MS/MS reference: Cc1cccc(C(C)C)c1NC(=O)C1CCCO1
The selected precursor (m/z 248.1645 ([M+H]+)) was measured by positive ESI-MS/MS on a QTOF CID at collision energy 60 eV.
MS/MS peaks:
big peaks | 93.0581 91.0553 [C7H7+]
mid-size peaks | 117.0579 [C8H7N+] 115.0549 [C9H7+] 108.0817 [C7H10N+] 106.0657 [C7H8N+] 77.0393 [C6H5+] 71.0494 [C4H7O+]
CCS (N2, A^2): 155.7
